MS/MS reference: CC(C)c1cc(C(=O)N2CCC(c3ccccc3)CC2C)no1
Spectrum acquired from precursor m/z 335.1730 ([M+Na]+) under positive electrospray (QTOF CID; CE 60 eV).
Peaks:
| m/z | rel. int. | ion |
|---|---|---|
| 65.039 | 6 | C5H5+ |
| 67.054 | 5 | C5H7+ |
| 91.055 | 100 | C7H7+ |
| 115.054 | 12 | C9H7+ |
| 117.070 | 30 | C9H9+ |
| 129.070 | 5 | C10H9+ |
| 131.087 | 8 | C10H11+ |
